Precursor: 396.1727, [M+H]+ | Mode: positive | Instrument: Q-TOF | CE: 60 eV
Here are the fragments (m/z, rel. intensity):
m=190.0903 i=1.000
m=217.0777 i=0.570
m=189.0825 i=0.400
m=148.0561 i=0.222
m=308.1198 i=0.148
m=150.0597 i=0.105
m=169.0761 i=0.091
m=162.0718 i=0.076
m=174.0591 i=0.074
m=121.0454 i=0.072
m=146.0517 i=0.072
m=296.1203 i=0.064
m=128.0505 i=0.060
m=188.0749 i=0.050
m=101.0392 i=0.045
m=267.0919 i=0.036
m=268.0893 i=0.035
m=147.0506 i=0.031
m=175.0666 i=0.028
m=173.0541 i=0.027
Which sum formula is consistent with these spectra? C22H22FN3O3
Which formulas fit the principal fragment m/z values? 308.1198 C18H15FN3O+; 217.0777 C12H10FN2O+; 190.0903 C11H11FN2+; 189.0825 C11H10FN2+; 169.0761 C11H9N2+
Annotation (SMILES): n1(-c2ccc(C(=O)Nc3ccccc3OC3CCOC3)cc2F)nc(C)cc1C
